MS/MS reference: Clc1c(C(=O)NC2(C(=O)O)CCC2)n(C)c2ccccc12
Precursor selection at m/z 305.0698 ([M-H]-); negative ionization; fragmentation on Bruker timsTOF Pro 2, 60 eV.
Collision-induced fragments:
112.007 : 5; 116.050 : 7; 149.004 : 6
150.011 : 17; 164.027 : 100; 197.073 : 7
